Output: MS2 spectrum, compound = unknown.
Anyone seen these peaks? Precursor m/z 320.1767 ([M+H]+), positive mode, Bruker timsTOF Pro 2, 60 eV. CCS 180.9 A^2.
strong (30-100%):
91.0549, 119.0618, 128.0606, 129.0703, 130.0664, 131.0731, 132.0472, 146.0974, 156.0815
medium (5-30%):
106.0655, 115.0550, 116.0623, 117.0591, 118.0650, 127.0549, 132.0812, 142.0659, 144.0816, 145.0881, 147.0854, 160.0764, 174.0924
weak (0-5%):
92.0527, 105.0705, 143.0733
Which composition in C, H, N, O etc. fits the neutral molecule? C20H21N3O
Which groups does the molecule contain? amide, benzene ring, imidazole
Output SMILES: O=C(CCn1cnc2ccccc21)Nc1cccc2c1CCCC2
